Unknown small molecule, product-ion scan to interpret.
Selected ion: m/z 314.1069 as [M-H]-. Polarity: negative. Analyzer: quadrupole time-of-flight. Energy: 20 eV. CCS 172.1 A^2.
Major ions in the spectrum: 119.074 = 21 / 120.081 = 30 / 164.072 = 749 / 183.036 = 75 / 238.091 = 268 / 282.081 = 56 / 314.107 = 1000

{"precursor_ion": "C14H20NO5S-", "fragments": "282.081 C13H16NO4S-, 238.091 C12H16NO2S-, 183.036 C8H9NO2S-, 164.072 C9H10NO2-", "formula": "C14H21NO5S", "smiles": "COC(C)(C)CS(=O)(=O)Nc1cc(C)c(C)cc1C(=O)O"}
